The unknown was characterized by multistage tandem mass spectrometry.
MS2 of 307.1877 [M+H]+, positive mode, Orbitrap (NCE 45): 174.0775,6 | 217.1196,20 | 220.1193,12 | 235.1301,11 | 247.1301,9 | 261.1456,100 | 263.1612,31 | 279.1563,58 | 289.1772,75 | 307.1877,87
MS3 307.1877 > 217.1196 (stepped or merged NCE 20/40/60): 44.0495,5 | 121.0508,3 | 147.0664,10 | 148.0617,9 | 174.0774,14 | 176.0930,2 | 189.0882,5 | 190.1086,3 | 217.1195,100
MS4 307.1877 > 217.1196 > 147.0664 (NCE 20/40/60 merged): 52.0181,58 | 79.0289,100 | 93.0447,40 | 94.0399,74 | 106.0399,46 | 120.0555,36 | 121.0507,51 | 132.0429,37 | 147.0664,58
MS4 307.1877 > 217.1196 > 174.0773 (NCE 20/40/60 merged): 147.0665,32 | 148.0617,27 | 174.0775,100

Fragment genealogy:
C14H23N6O2+ -(C4H10O2)-> C10H13N6+ -(C2H5N)-> C8H8N5+
- Molecular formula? C14H22N6O2
- 2D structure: CCN(CCO)c1nc(N2CCOCC2)c2cnn(C)c2n1
